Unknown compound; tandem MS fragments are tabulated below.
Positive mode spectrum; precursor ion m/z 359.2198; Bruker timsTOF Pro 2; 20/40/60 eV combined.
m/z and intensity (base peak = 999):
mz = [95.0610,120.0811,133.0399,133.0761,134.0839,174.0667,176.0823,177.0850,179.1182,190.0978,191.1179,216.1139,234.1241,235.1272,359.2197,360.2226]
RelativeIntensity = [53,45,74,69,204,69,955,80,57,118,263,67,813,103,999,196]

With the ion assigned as [M+H]+, the free molecule has mass 359.2198 - 1.0073 = 358.2125.
Elemental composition C18H26N6O2 (+2.2 ppm, RDBE 9), picked from 40 formulas within 10 ppm.
So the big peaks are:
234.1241 C12H16N3O2+, loss of C6H11N3
191.1179 C11H15N2O+, loss of C7H12N4O
190.0978 C10H12N3O+, loss of C8H15N3O
176.0823 C9H10N3O+, loss of C9H17N3O
134.0839 C8H10N2+, loss of C10H17N4O2
133.0761 C8H9N2+, loss of C10H18N4O2
133.0399 C7H5N2O+, loss of C11H22N4O
Fragments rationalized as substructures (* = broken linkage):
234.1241 *C(=O)NCc1ccc(N2CCOC(C)C2)nc1
191.1179 *Cc1ccc(N2CCOC(C)C2)nc1
190.0978 *NCc1ccc(N2CCOC(*)C2)nc1
176.0823 *CN(C)C(=O)NCc1ccc(*)nc1
Output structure CC1CN(c2ccc(CNC(=O)N(C)Cc3cnn(C)c3)cn2)CCO1, formula C18H26N6O2.
